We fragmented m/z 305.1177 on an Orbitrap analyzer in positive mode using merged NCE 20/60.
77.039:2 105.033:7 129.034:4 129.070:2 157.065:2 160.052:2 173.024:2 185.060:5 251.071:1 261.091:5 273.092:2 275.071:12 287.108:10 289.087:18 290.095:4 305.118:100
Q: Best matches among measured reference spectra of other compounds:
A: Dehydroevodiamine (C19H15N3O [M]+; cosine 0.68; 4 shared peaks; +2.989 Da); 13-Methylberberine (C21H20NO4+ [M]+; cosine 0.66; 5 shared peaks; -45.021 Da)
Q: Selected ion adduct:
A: [M+H]+
Q: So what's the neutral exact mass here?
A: 304.1099
Q: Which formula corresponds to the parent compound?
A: C20H16O3
Q: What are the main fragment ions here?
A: 290.095 C19H14O3+; 289.087 C19H13O3+; 287.108 C20H15O2+; 275.071 C18H11O3+; 261.091 C18H13O2+; 185.060 C12H9O2+
Q: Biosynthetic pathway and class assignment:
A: Shikimates and Phenylpropanoids > Flavonoids
Q: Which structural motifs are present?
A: benzene ring
Q: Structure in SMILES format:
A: CC1(C)C=Cc2c(ccc3c(=O)cc(-c4ccccc4)oc23)O1
Q: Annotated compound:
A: 8,8-Dimethyl-2-phenyl-4H,8H-benzo(1,2-b:3,4-b')dipyran-4-one
Q: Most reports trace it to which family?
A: Fabaceae
